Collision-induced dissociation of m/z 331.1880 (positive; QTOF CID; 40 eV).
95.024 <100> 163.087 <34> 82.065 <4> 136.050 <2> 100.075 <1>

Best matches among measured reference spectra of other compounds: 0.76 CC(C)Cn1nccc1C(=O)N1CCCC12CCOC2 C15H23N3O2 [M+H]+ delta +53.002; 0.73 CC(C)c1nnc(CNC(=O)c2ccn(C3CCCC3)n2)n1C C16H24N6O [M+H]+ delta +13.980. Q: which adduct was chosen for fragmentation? [M+H]+. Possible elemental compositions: C16H22N6O2 (+0.9 ppm), C10H28Cl2N8 (-2.0 ppm), C13H28F2N2O3S (+5.6 ppm), C20H26O4 (-7.2 ppm), C12H28ClFN4O3 (-8.1 ppm); 34 CHNOPSFCl formulas within 10 ppm. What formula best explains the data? C16H22N6O2. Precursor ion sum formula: C16H23N6O2+. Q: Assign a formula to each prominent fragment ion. 163.087 C9H11N2O+, 95.024 C4H3N2O+, 82.065 C5H8N+. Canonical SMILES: O=C(c1ccn(C2CCCC2)n1)N1CCC(O)(Cn2ccnn2)C1. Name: 1-(1-cyclopentyl-1H-pyrazole-3-carbonyl)-3-[(1H-1,2,3-triazol-1-yl)methyl]pyrrolidin-3-ol.
